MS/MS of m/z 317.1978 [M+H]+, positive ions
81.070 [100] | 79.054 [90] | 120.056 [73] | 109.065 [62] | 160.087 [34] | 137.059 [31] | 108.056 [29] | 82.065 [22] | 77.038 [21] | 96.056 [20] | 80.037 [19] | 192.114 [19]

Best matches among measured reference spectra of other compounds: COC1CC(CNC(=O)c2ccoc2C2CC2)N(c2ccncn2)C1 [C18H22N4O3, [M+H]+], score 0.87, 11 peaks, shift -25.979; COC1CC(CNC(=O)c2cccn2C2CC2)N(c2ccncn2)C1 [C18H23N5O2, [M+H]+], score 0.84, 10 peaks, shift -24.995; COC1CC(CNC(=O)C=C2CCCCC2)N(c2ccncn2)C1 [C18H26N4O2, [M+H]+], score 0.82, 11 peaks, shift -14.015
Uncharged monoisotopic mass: 316.1899
Neutral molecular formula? C17H24N4O2
Interpreted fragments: 120.056 C6H6N3+, 81.070 C6H9+, 79.054 C6H7+
Connectivity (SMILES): COC1CC(CNC(=O)C=C2CCCC2)N(c2ccncn2)C1
MS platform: Bruker timsTOF Pro 2
Collision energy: 60 eV
CCS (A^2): 183.7
